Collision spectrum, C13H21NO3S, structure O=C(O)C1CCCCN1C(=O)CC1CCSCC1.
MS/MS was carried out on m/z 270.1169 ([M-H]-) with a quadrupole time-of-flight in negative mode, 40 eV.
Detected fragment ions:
tall (>30%): 128.071 | medium (5-30%): 152.108 180.140 | short (<5%): 95.050
Collision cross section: 165.7
